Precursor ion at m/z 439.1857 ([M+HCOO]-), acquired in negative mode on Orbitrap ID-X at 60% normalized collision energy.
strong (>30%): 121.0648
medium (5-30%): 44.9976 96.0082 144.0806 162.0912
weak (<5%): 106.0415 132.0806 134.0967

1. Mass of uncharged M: 394.1893
2. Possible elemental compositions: C20H36Cl2OS (+2.8 ppm), C13H29F3N4O4S (+3.4 ppm), C23H26N2O4 (-4.5 ppm), C14H28FN6O4P (-4.7 ppm); 45 CHNOPSFCl formulas within 5 ppm
3. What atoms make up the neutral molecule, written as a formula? C23H26N2O4
4. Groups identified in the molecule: ester; amide; benzene ring; indole
5. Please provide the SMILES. CCOC(=O)C(Cc1c[nH]c2ccccc12)NC(=O)COc1ccc(CC)cc1
